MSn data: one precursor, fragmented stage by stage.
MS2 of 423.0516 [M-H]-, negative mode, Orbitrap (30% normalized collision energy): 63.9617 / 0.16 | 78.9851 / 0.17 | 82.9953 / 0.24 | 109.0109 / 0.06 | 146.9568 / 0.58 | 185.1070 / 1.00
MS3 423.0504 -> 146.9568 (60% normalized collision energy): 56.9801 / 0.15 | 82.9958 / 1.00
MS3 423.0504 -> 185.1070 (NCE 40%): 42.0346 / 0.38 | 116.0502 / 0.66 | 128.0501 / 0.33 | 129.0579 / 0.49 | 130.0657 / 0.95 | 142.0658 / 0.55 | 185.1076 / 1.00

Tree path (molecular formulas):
C18H19N2O4S3- -(C14H16N2O2S)-> C4H3O2S2-
C18H19N2O4S3- -(C6H6O4S3)-> C12H13N2-
1. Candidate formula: C18H20N2O4S3
2. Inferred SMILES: O=S1(=O)CC(NCCc2c[nH]c3ccccc23)C(S(=O)(=O)c2cccs2)C1
